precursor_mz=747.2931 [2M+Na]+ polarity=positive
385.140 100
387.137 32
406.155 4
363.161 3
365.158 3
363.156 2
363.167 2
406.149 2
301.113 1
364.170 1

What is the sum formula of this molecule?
C18H23ClN4O2
Precursor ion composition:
C36H46Cl2N8NaO4+
Instrument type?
Bruker timsTOF Pro 2
Energy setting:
40 eV
CCS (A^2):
275.8
